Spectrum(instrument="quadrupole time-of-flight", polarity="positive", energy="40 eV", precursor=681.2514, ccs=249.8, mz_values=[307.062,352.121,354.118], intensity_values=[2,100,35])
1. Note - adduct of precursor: [2M+Na]+
2. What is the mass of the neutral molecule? 329.1306
3. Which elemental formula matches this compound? C15H21ClFN3O2
4. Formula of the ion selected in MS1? C30H42Cl2F2N6NaO4+
5. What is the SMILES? CN(C)C(=O)NCCNC(=O)C(C)(C)c1ccc(Cl)cc1F
